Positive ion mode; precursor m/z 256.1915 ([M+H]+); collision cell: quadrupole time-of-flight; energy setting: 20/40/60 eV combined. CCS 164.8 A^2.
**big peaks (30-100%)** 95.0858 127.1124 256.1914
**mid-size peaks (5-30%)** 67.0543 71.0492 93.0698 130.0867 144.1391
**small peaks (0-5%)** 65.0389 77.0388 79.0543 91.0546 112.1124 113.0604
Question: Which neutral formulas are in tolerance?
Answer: C14H25NO3 (+3.1 ppm), C12H22FN5 (-6.7 ppm), C7H22FN7O2 (+9.1 ppm)
Question: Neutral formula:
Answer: C14H25NO3
Question: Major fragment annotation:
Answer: 144.1391 C8H18NO+; 127.1124 C8H15O+; 95.0858 C7H11+; 93.0698 C7H9+; 67.0543 C5H7+
Question: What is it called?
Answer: N-(3-methoxy-2,2,3-trimethylcyclobutyl)-2-(oxolan-2-yl)acetamide
Question: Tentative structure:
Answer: COC1(C)CC(NC(=O)CC2CCCO2)C1(C)C
